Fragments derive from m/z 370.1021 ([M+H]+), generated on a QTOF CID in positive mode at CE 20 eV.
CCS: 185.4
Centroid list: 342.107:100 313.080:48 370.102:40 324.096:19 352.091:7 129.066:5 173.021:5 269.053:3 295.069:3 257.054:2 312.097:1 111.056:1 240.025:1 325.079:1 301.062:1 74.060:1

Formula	C16H14F3N3O4
Smiles	N1C(=O)CN(C(=O)c2cc(-c3ccccc3C(F)(F)F)on2)CC1CO
